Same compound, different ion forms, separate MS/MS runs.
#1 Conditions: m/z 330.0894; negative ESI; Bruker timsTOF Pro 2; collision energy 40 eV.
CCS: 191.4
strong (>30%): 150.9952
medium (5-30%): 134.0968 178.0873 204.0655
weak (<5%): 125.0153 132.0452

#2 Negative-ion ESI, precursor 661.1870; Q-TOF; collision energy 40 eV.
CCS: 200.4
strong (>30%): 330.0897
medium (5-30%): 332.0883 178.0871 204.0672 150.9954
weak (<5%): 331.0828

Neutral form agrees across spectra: 331.0967 from 330.0894 as [M-H]-; 331.0971 from 661.1870 as [2M-H]-.
FORMULA: C18H18ClNO3
FRAGMENTS: from the [2M-H]- precursor, 330.0897 C18H17ClNO3-, 204.0672 C11H10NO3-, 178.0871 C10H12NO2-, 150.9954 C8H4ClO-
SMILES: CC(Cc1ccc(NC(=O)Cc2ccc(Cl)cc2)cc1)C(=O)O
